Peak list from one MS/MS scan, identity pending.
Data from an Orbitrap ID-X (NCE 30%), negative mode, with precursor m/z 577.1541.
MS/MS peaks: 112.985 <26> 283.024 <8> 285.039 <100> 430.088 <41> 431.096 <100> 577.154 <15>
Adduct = [M-H]-
Formula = C27H30O14
Np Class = Shikimates and Phenylpropanoids / Flavonoids
Name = Kaempferitrin
Smiles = CC1OC(Oc2cc(O)c3c(=O)c(OC4OC(C)C(O)C(O)C4O)c(-c4ccc(O)cc4)oc3c2)C(O)C(O)C1O
Reported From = Arabidopsis thaliana, Chenopodiastrum murale, Justicia spicigera and 34 more
